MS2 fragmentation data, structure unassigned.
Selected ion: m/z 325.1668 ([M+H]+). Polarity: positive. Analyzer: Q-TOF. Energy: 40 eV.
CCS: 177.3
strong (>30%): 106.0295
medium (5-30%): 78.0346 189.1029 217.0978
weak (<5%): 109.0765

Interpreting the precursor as [M+H]+ gives M = 325.1668 - 1.0073, i.e. 324.1595 Da.
Accurate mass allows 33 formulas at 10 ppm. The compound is C18H20N4O2 (+2.8 ppm, 11 rings plus double bonds).
Peak-by-peak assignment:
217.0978 C12H13N2O2+, loss of C6H8N2
189.1029 C11H13N2O+, loss of C7H8N2O
106.0295 C6H4NO+, loss of C12H17N3O
78.0346 C5H4N+, loss of C13H17N3O2
Structural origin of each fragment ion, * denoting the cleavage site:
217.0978 *C(=O)C1CCCCN1C(=O)c1cccnc1
189.1029 *C1CCCCN1C(=O)c1cccnc1
106.0295 *C(=O)c1cccnc1
78.0346 *c1cccnc1
So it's N(C(=O)C1CCCCN1C(=O)c1cccnc1)c1ncccc1C, which fits C18H20N4O2.
